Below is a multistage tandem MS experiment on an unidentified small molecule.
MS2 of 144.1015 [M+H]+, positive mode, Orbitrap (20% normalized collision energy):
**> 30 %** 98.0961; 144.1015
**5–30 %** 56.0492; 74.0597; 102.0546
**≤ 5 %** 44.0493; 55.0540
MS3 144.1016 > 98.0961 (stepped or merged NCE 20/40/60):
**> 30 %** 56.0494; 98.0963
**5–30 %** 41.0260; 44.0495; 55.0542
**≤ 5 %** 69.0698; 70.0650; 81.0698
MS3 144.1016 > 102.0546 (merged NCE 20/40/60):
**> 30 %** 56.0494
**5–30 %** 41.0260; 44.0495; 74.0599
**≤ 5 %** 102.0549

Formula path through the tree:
C7H14NO2+ -(CH2O2)-> C6H12N+
C7H14NO2+ -(C3H6)-> C4H8NO2+
1. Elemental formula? C7H13NO2
2. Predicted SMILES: CC1CN(C(C)C(=O)O)C1
